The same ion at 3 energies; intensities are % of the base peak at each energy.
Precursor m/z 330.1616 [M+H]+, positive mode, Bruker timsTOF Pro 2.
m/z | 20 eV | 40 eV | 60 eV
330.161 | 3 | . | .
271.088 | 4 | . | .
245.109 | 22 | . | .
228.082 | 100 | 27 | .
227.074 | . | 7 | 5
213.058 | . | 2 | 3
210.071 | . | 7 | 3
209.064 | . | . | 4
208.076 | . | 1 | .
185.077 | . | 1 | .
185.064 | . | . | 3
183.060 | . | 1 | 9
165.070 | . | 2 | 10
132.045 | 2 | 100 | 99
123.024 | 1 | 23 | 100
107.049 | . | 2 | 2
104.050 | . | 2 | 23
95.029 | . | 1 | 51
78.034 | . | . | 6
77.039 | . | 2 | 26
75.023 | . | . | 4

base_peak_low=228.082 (C14H11FNO+); base_peak_high=123.024 (C7H4FO+)
FRAGMENTS: 245.109 C14H14FN2O+; 228.082 C14H11FNO+; 132.045 C8H6NO+; 123.024 C7H4FO+; 104.050 C7H6N+; 95.029 C6H4F+; 77.039 C6H5+
FORMULA: C18H20FN3O2
NAME: 4-fluoro-N-[3-({[(propan-2-yl)carbamoyl]amino}methyl)phenyl]benzamide
SMILES: CC(C)NC(=O)NCc1cccc(NC(=O)c2ccc(F)cc2)c1
